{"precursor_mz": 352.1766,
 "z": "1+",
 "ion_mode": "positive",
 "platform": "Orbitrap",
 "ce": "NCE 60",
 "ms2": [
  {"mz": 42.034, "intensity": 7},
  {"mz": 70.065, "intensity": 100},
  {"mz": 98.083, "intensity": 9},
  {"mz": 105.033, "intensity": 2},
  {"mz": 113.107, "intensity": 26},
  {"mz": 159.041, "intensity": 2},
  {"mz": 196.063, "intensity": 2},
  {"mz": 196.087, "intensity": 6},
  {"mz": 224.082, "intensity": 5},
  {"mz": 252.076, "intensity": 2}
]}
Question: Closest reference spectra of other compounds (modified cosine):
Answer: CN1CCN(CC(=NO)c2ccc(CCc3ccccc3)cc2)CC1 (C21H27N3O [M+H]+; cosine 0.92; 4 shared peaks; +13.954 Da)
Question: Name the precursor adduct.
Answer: [M+H]+
Question: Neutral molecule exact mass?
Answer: 351.1695
Question: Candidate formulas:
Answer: C19H21N5O2 (-0.6 ppm), C16H25ClF3N3 (+1.2 ppm), C16H27F2NO3S (+3.9 ppm); 19 CHNOPSFCl formulas within 5 ppm
Question: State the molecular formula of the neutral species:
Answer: C19H21N5O2
Question: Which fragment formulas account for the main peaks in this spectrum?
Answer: 113.107 C6H13N2+, 98.083 C5H10N2+, 70.065 C4H8N+
Question: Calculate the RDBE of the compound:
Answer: 12
Question: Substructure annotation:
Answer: amide, lactam, tertiary amine, benzene ring, pyridine, piperazine
Question: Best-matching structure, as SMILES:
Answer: CN1CCN(CC(=O)N2c3ccccc3C(=O)Nc3cccnc32)CC1
Question: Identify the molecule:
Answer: pirenzepine
